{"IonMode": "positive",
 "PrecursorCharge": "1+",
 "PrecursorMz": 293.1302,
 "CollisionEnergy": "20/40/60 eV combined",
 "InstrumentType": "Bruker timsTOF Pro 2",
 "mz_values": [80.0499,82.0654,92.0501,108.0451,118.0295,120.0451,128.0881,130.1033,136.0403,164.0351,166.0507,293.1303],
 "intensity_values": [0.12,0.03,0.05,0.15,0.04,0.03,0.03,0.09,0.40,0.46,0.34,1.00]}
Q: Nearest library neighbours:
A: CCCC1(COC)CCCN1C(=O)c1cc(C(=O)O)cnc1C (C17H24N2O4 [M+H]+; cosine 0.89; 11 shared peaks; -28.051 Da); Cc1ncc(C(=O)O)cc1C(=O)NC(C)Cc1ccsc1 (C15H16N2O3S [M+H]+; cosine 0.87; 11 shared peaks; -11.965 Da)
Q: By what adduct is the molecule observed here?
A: [M+H]+
Q: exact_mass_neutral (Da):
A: 292.1223
Q: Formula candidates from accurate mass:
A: C15H17FN2O3 (+2.1 ppm), C14H22ClFO3 (-4.2 ppm), C10H17F5N2O2 (+6.5 ppm); 30 CHNOPSFCl formulas within 10 ppm
Q: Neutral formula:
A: C15H17FN2O3
Q: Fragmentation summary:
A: 166.0507 C8H8NO3+, 164.0351 C8H6NO3+, 130.1033 C7H13FN+, 128.0881 C7H11FN+, 80.0499 C5H6N+
Q: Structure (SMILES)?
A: Cc1ncc(C(=O)O)cc1C(=O)N1CC2CCC2(CF)C1
